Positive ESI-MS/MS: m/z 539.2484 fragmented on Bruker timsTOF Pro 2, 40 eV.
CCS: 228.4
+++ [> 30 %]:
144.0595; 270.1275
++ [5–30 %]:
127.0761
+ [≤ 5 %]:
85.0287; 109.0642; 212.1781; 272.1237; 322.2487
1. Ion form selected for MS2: [2M+H]+
2. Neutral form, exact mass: 269.1198
3. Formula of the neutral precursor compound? C12H19N3O2S
4. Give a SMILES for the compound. CC(C)c1nnc(NC(=O)CCC2CCCO2)s1
